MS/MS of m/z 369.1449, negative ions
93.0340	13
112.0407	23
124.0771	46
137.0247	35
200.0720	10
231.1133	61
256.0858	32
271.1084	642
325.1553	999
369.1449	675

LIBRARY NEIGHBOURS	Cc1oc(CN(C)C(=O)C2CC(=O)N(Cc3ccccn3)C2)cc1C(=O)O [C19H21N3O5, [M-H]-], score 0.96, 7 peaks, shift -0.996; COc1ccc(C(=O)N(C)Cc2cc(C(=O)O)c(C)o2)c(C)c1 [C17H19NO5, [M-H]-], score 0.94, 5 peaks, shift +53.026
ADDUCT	[M-H]-
FORMULA	C20H22N2O5
SMILES	O=C(C1CC(=O)N(Cc2ccccc2)C1)N(C)Cc1cc(C(=O)O)c(C)o1
NAME	5-{[1-(1-benzyl-5-oxopyrrolidin-3-yl)-N-methylformamido]methyl}-2-methylfuran-3-carboxylic acid
INSTRUMENT	Bruker timsTOF Pro 2
COLLISION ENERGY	20 eV
CCS	198.9
